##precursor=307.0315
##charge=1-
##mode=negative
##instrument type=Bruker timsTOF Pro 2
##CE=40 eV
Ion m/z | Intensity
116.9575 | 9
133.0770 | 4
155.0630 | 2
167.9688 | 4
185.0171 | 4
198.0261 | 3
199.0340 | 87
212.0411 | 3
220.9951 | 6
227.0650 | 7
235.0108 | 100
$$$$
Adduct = [M-H]-
Formula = C14H13ClN2O2S
Smiles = CC(C)c1nc(C=Cc2cc(Cl)cs2)ncc1C(=O)O
Name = 2-[2-(4-chlorothiophen-2-yl)ethenyl]-4-(propan-2-yl)pyrimidine-5-carboxylic acid
